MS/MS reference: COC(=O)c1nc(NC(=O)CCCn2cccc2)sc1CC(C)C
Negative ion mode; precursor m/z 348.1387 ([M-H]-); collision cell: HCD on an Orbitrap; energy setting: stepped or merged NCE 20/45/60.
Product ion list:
348.1384   100 C17H22N3O3S- / 66.0343   49 C4H4N- / 213.0694   22 C9H13N2O2S- / 176.0820   16 / 198.0459   14 C8H10N2O2S- / 109.0401   6 / 153.0483   6 C7H9N2S- / 186.0584   5 C8H12NO2S- / 57.9751   4 / 126.0376   3 / 127.0454   3 / 170.0147   3 C6H6N2O2S- / 305.0833   3 C14H15N3O3S- / 179.0817   3
